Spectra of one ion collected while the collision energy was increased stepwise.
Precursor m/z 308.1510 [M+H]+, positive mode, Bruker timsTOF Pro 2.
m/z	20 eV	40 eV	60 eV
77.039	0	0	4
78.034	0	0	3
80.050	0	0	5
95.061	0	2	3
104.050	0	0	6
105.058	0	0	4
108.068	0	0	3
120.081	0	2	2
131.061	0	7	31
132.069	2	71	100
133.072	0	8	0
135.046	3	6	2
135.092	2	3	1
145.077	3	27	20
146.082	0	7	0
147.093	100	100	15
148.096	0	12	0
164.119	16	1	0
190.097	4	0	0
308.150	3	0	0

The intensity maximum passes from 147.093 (C9H11N2+) at low energy to 132.069 (C8H8N2+) at high energy.
Peak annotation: 164.119 C9H14N3+; 147.093 C9H11N2+; 145.077 C9H9N2+; 132.069 C8H8N2+; 131.061 C8H7N2+
Deduce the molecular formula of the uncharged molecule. C17H17N5O
Assigned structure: Cc1ccnc(C(NC(=O)Nc2ccc(C#N)cc2)C2CC2)n1
Common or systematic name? 1-(4-cyanophenyl)-3-[cyclopropyl(4-methylpyrimidin-2-yl)methyl]urea
